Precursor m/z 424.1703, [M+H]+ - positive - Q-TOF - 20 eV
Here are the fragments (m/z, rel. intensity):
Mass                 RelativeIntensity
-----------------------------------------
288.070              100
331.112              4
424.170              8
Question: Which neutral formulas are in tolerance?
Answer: C14H27FN7O3PS (+3.0 ppm), C23H25N3O3S (+3.2 ppm), C22H27ClFNO4 (+4.2 ppm), C20H29ClF3NOS (+4.7 ppm), C17H27F6NO2S (-8.6 ppm); 162 CHNOPSFCl formulas within 10 ppm
Question: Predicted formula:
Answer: C23H25N3O3S
Question: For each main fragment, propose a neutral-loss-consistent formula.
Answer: 331.112 C17H19N2O3S+, 288.070 C15H14NO3S+
Question: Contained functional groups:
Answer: amide, aniline nitrogen, sulfonamide, benzene ring
Question: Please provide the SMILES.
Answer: Cc1ccc(S(=O)(=O)N(C)c2ccc(C(=O)N3CCn4cccc4C3C)cc2)cc1
